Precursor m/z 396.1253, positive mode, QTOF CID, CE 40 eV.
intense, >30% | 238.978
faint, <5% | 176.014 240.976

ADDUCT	[M+H]+
CANDIDATE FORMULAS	C13H20F2N5O5P (+2.6 ppm), C19H23Cl2N3O2 (+3.3 ppm), C12H17ClF3N9O (-4.2 ppm), C12H19ClF5N5O2 (+8.3 ppm); 150 CHNOPSFCl formulas within 10 ppm
FORMULA	C19H23Cl2N3O2
GROUPS	amide, benzene ring, piperidine, pyrazole, aryl chloride
SMILES	CC(C)COC1CCN(C(=O)c2ccn(-c3ccc(Cl)c(Cl)c3)n2)CC1
